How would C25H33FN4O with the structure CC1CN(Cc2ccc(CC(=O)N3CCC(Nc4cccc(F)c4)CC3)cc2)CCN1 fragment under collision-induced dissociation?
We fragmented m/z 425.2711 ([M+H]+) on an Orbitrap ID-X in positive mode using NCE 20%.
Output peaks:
productMz 99.092 rel 27 ann C5H11N2+
productMz 101.107 rel 7 ann C5H13N2+
productMz 131.049 rel 77 ann C9H7O+
productMz 193.077 rel 4 ann C10H10FN2O+
productMz 221.109 rel 14 ann C12H14FN2O+
productMz 325.171 rel 15 ann C20H22FN2O+
productMz 425.271 rel 100 ann C25H34FN4O+
